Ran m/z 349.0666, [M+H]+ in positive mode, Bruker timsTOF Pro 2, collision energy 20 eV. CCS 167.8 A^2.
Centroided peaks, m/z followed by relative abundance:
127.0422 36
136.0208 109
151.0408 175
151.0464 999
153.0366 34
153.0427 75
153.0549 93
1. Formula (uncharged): C16H16N2O3S2
2. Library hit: N-[4-(3,4-dihydro-2H-1,4-benzothiazine-4-sulfonyl)phenyl]acetamide
3. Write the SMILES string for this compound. CC(=O)Nc1ccc(S(=O)(=O)N2CCSc3ccccc32)cc1
